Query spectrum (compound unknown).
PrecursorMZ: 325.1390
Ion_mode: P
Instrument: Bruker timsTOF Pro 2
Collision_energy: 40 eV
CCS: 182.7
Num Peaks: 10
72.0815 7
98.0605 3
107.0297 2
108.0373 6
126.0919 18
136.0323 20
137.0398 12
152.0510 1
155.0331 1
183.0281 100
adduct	[M+H]+
formula	C16H21FN2O2S
smiles	CSCc1cc(C(=O)NCCC(=O)N2CCCC2)ccc1F
